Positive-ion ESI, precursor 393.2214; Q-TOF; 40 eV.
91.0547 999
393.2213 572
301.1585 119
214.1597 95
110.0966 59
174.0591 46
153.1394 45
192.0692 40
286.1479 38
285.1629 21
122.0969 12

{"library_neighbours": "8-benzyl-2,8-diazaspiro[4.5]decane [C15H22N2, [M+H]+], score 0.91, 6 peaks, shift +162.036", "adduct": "[M+H]+", "formula": "C21H32N2O3S", "fragments": "301.1585 C14H25N2O3S+, 286.1479 C14H24NO3S+, 214.1597 C15H20N+, 192.0692 C7H14NO3S+, 174.0591 C7H12NO2S+, 153.1394 C9H17N2+, 110.0966 C7H12N+, 91.0547 C7H7+", "smiles": "O=S1(=O)CCC(O)(CN2CCC3(CCN(Cc4ccccc4)CC3)C2)CC1"}
